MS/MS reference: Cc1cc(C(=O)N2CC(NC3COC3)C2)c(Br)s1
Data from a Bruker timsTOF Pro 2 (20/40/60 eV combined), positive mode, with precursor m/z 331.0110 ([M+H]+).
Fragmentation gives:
n | Product m/z | rel. int.
:--- | :--- | :---
1 | 202.916 | 100
2 | 96.003 | 17
3 | 112.076 | 13
4 | 174.921 | 11
5 | 331.011 | 8
6 | 130.949 | 6
7 | 219.943 | 5
8 | 82.066 | 3
CCS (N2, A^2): 168.4
